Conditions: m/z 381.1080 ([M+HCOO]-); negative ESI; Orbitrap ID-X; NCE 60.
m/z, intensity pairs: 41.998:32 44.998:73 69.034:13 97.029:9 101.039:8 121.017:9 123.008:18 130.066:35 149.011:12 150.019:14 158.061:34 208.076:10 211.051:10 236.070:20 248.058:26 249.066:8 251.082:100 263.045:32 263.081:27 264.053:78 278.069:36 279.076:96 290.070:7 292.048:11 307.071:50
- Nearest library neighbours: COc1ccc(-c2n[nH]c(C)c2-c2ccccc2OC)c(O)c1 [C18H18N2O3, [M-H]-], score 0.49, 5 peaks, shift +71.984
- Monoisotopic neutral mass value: 336.1110
- Formula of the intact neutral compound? C19H16N2O4
- Which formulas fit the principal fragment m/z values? 307.071 C17H11N2O4-, 279.076 C16H11N2O3-, 251.082 C15H11N2O2-, 158.061 C10H8NO-, 130.066 C9H8N-
- Diagnostic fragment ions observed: 41.998 = cyanate
- functional_groups: amide, benzene ring, pyridine
- Top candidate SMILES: Cn1cc(C(=O)Nc2ccc3c(c2)OCCO3)c2ccccc2c1=O
- Title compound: CeMMEC1
